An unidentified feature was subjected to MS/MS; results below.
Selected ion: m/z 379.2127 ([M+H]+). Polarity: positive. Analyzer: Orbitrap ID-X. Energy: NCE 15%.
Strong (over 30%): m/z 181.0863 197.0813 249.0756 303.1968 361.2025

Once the [M+H]+ adduct is accounted for, M = 379.2127 - 1.0073 = 378.2054 Da.
Q: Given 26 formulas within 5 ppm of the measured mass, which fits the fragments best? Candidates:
C14H28ClFN8O -1.2 ppm, 71%
C14H30N6O4S +1.3 ppm, 87%
C21H30O6 +3.1 ppm, 100%
C19H32F2O3S +3.7 ppm, 64%
C11H28F2N6O6 +4.2 ppm, 69%
Given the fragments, C21H30O6 is the most plausible formula (+3.1 ppm; RDBE 7).
My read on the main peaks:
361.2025 C21H29O5+, loss of water (H2O)
303.1968 C19H27O3+, loss of C2H4O3
249.0756 C13H13O5+, loss of C8H18O
197.0813 C10H13O4+, loss of C11H18O2
181.0863 C10H13O3+, loss of C11H18O3
Q: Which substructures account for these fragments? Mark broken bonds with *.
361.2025 *C(=O)C(=CC1=C(C)C(=O)C(OC)=C(OC)C1=O)CCCCCCCCC
These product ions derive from CCCCCCCCCC(=CC1=C(C)C(=O)C(OC)=C(OC)C1=O)C(=O)O, molecular formula C21H30O6.
